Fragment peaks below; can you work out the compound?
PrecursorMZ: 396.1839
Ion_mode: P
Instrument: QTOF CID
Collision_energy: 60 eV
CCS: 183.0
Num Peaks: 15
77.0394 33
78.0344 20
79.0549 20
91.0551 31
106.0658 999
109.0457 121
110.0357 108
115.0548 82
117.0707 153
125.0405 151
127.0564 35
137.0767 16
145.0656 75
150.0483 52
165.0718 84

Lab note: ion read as [M+H]+, so M = 396.1839 - 1.0073 = 395.1766 Da.
Mass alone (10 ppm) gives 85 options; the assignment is C21H22FN5O2, error +2.2 ppm, RDBE 13.
Top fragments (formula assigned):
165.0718 C10H10FO+, loss of C11H13N5O
127.0564 C7H8FO+, loss of C14H15N5O
125.0405 C7H6FO+, loss of C14H17N5O
115.0548 C9H7+, loss of C12H16FN5O2
109.0457 C7H6F+, loss of C14H17N5O2; fluorobenzyl
The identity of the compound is O=C(Nc1ccn(CCc2ccncc2)n1)NC1CCCOc2c(F)cccc21, formula C21H22FN5O2.
